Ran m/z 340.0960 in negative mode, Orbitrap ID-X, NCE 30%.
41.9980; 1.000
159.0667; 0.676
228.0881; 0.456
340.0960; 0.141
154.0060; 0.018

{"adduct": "[M-H]-", "formula": "C17H16ClN5O", "diagnostic_ions": "41.9980 = cyanate", "smiles": "O=C(NCCNc1cc(-n2cccc2)ncn1)c1ccccc1Cl"}
